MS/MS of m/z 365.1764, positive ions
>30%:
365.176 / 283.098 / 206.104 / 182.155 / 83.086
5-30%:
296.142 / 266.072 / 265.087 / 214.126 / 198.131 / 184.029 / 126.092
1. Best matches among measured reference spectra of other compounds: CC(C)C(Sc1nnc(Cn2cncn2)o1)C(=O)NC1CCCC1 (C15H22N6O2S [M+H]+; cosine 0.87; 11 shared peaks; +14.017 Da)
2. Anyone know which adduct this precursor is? [M+H]+
3. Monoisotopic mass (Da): 364.1681
4. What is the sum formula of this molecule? C16H24N6O2S
5. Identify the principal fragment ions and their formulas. 283.098 C10H15N6O2S+, 266.072 C10H12N5O2S+, 182.155 C11H20NO+, 126.092 C7H12NO+, 83.086 C6H11+
6. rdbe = 8
7. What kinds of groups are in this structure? amide; thioether
8. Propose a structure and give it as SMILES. CC(C)C(Sc1nnc(Cn2cncn2)o1)C(=O)NC1CCCCC1
9. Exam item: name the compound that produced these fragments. N-cyclohexyl-3-methyl-2-({5-[(1H-1,2,4-triazol-1-yl)methyl]-1,3,4-oxadiazol-2-yl}sulfanyl)butanamide
10. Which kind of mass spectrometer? Bruker timsTOF Pro 2
11. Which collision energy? 20 eV
12. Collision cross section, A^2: 192.4
